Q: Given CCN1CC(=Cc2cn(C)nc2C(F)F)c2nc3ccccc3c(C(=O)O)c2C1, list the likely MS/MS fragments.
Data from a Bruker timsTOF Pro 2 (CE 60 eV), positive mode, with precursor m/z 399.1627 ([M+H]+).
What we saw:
- over 30%: 145.0576 217.0824 225.0661 226.0727 229.0793 230.0846 231.0905 242.0854 243.0883 244.0908 245.0928 253.0980 256.0895 257.0961 258.1030 270.1018 271.1054 272.1120 285.1138 286.1115
Ion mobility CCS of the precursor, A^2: 193.7
